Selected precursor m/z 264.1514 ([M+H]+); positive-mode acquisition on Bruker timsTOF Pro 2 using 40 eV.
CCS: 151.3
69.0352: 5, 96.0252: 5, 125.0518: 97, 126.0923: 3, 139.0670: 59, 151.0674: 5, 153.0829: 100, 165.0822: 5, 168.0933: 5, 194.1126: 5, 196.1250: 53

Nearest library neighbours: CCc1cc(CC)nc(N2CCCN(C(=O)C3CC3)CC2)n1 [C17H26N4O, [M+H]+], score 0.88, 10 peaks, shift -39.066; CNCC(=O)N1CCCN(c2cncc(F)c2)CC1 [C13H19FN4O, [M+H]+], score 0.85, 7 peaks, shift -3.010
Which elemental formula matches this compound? C14H18FN3O
Fragment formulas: 196.1250 C10H15FN3+, 153.0829 C8H10FN2+, 139.0670 C7H8FN2+, 125.0518 C6H6FN2+, 96.0252 C5H3FN+
In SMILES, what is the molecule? O=C(C1CC1)N1CCCN(c2cccc(F)n2)CC1
